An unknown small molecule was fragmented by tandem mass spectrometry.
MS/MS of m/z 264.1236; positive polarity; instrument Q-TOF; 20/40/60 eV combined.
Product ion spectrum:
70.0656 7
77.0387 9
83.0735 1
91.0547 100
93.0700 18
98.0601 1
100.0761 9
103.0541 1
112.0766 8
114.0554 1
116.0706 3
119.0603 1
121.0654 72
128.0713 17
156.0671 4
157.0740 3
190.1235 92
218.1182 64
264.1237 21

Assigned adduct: [M+H]+. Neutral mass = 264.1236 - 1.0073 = 263.1163 Da.
Formula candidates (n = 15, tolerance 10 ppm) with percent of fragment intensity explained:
C14H17NO4 +2.1 ppm, 99%
C8H18N5O3P +6.1 ppm, 99%
C12H14FN5O -7.3 ppm, 78%
C7H14FN7O3 +8.0 ppm, 83%
C14H18ClN3 -9.9 ppm, 73%
Tied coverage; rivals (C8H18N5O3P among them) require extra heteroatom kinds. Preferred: C14H17NO4, +2.1 ppm, RDBE 7.
Fragment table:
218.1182 C13H16NO2+, loss of formic acid (or H2O + CO) (CH2O2)
190.1235 C12H16NO+, loss of C2H2O3
128.0713 C6H10NO2+, loss of C8H8O2
121.0654 C8H9O+, loss of C6H9NO3
112.0766 C6H10NO+, loss of C8H8O3
100.0761 C5H10NO+, loss of C9H8O3
93.0700 C7H9+, loss of C7H9NO4
91.0547 C7H7+, loss of C7H11NO4
77.0387 C6H5+, loss of C8H13NO4; phenyl
The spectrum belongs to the C14H17NO4 compound Cc1ccc(OCC(=O)N2CCCC2C(=O)O)cc1.
